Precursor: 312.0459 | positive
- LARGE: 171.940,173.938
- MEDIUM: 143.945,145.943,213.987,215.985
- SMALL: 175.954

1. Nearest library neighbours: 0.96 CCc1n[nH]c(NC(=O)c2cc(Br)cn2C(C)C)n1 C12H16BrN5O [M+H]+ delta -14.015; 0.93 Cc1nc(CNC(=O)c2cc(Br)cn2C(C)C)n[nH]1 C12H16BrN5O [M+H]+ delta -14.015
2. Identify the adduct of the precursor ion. [M+H]+
3. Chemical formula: C11H14BrN5O
4. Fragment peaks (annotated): 213.987 C8H9BrNO+, 171.940 C5H3BrNO+, 143.945 C4H3BrN+
5. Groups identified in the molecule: amide; aryl bromide
6. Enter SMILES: C(=O)(Nc1n[nH]c(C)n1)c1cc(Br)cn1C(C)C
7. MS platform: Bruker timsTOF Pro 2
8. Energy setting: 40 eV
9. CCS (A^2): 167.5
